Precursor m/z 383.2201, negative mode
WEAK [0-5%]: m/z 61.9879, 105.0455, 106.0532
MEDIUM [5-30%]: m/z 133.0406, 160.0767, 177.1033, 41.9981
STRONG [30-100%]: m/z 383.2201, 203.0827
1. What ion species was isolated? [M-H]-
2. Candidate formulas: C20H28N6O2 (0.0 ppm), C16H33FN2O7 (+0.5 ppm), C20H36N2OS2 (+1.2 ppm), C12H32N8O4S (+1.7 ppm), C15H29ClN10 (+2.2 ppm); 25 CHNOPSFCl formulas within 5 ppm
3. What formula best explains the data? C20H28N6O2
4. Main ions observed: 203.0827 C11H11N2O2-, 177.1033 C10H13N2O-, 160.0767 C10H10NO-, 133.0406 C7H5N2O-, 41.9981 CNO-
5. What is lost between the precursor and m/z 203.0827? C9H16N4
6. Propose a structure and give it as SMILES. CC(C)C(=O)Nc1ccc(NC(=O)N2CCN(Cc3nccn3C)CC2)cc1
7. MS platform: Orbitrap ID-X
8. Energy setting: NCE 20/45/60 merged
